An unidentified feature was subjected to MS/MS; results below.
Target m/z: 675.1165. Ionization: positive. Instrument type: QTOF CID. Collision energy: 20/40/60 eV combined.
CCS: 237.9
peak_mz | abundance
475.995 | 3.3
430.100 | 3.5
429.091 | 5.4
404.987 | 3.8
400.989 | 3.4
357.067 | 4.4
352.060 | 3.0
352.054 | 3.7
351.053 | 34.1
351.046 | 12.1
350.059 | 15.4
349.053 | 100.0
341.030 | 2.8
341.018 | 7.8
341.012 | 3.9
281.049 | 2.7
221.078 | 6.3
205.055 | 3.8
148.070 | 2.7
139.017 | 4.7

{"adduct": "[2M+Na]+", "formula": "C15H13ClF2N2O2", "smiles": "O=C(COc1cc(C(F)F)nc2ccc(Cl)cc12)NC1CC1"}
